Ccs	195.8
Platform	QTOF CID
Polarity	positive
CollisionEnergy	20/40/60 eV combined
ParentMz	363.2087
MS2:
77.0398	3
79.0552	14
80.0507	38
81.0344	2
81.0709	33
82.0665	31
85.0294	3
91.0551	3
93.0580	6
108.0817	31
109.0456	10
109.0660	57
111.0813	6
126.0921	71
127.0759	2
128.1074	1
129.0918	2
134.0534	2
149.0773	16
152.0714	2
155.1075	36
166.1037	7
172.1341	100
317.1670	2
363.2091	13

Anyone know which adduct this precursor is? [M+H]+. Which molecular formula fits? C20H27FN2O3. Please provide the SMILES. O(CC)C1CC(NC(=O)NC2CC(c3cccc(F)c3)C2)C12CCCO2.
